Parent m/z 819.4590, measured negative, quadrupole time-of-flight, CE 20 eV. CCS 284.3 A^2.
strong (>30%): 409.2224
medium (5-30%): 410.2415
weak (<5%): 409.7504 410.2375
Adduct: [2M-H]-
Formula: C23H30N4O3
Rdbe: 11
